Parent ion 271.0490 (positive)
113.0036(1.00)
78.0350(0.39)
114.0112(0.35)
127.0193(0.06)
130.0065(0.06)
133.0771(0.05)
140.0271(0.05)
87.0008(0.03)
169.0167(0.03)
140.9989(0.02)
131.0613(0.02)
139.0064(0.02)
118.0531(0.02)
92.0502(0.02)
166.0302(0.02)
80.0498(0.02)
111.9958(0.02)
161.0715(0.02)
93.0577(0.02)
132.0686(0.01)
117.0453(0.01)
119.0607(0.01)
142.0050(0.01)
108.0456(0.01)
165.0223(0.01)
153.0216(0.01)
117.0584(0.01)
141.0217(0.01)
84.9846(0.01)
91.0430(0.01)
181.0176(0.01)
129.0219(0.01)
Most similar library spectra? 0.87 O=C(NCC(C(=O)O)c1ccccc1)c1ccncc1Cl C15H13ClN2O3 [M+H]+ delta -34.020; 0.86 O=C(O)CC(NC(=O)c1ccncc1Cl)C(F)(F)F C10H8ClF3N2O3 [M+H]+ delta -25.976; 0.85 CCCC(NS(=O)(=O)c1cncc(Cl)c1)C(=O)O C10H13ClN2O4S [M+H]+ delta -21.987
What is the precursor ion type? [M+H]+
Formula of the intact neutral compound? C11H11ClN2O4
Unsaturation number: 7
Groups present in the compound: carboxylic acid, amide, pyridine, aryl chloride
Output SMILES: O=C(NC1CCOC1C(=O)O)c1ccncc1Cl
What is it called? rac-(2R,3S)-3-(3-chloropyridine-4-amido)oxolane-2-carboxylic acid
MS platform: Bruker timsTOF Pro 2
Which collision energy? 60 eV
CCS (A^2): 161.5
